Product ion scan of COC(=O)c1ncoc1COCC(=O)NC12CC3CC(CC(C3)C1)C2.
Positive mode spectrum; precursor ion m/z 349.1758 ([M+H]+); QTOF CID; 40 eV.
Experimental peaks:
{"mz": [79.0549, 93.0705, 107.0860, 110.0242, 135.1174, 140.0347],
 "intensity": [3, 6, 5, 11, 100, 12],
 "ann": ["C6H7+", "C7H9+", "C8H11+", "C5H4NO2+", "C10H15+", "C6H6NO3+"]}
Collision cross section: 186.3
